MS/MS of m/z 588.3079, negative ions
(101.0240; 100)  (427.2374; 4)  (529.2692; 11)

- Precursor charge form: [M-H]-
- Candidate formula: C34H43N3O6
- Precursor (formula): C34H42N3O6-
- Interpreted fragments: 529.2692 C32H37N2O5-, 427.2374 C28H31N2O2-
- What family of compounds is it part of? Organoheterocyclic compounds > Indoles and derivatives > Indoles
- Please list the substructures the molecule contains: amide; lactam; ketone; alcohol; benzene ring; indole
- Elucidated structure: CC(=O)NC1CC(=O)C23C(=O)NC(Cc4c[nH]c5ccccc45)C2C(C)=C(C)C(O)C3C=CCC(C)C=C(C)C(O)C1O
- Which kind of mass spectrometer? Orbitrap ID-X
- Which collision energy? NCE 20%
